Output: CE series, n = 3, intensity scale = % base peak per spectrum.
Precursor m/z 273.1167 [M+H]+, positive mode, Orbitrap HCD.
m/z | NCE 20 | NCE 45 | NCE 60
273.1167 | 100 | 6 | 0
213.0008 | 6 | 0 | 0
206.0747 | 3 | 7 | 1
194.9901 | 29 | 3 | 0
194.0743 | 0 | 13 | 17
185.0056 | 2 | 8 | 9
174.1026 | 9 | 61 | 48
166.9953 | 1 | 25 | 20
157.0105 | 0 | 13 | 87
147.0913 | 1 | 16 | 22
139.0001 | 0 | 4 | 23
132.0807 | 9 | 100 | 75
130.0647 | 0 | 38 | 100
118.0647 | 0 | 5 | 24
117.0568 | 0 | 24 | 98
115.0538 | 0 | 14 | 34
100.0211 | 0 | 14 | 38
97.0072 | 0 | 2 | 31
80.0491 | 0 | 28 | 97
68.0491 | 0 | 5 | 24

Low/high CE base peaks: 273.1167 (C14H17N4S+) / 130.0647 (C9H8N+).
- Annotate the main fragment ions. 194.0743 C9H12N3S+; 147.0913 C9H11N2+; 132.0807 C9H10N+; 130.0647 C9H8N+; 118.0647 C8H8N+; 117.0568 C8H7N+; 115.0538 C9H7+; 80.0491 C5H6N+
- Elemental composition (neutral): C14H16N4S
- Which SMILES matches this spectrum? c1cncc(C2CCCN2c2nc(C3CC3)ns2)c1
